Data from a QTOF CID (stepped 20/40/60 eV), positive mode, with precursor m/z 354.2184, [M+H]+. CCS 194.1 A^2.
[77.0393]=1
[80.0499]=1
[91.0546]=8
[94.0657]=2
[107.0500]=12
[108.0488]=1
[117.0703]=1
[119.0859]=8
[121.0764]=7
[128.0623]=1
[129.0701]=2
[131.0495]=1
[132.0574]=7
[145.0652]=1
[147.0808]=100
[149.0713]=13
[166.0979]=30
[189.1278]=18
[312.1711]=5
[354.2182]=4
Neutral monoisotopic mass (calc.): 353.2103
Formula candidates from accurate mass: C12H29FN7O2P (+1.9 ppm), C21H27N3O2 (+2.3 ppm), C19H32NO3P (-2.4 ppm), C15H29F2N3O4 (-4.2 ppm); 31 CHNOPSFCl formulas within 10 ppm
Proposed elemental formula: C21H27N3O2
Write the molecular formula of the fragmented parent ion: C21H28N3O2+
MS2 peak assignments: 189.1278 C13H17O+, 166.0979 C8H12N3O+, 147.0808 C10H11O+
2D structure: CC(C)Oc1ccc2c(c1)C(NC(=O)C1CC1c1cnn(C)c1)CCC2
